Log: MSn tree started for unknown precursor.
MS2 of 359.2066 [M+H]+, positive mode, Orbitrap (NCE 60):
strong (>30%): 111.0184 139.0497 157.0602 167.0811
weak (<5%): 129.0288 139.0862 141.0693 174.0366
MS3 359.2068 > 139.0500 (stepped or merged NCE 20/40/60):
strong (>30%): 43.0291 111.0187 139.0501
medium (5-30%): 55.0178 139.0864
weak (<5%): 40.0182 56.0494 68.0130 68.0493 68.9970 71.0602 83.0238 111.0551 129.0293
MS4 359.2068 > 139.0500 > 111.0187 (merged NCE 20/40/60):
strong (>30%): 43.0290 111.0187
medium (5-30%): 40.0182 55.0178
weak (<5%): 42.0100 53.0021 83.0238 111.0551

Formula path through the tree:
C19H27N4O3+ -(C13H20N2O)-> C6H7N2O2+ -(C2H4)-> C4H3N2O2+
Which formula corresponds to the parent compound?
C19H26N4O3
Compound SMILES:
CCOc1nn(CC)cc1C(=O)N1CCN(c2ccccc2OC)CC1
